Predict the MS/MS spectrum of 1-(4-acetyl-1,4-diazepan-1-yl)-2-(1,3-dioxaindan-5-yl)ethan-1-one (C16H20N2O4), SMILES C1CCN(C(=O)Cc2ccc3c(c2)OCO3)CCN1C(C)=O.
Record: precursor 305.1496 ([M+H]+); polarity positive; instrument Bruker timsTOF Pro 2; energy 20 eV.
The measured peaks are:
s [30-100%]: 143.119 [C7H15N2O+] / 305.150 [C16H21N2O4+]. m [5-30%]: 100.077 [C5H10NO+] / 135.045 [C8H7O2+] / 263.140 [C14H19N2O3+]. w [0-5%]: 101.108 [C5H13N2+].
Ion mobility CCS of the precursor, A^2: 166.9
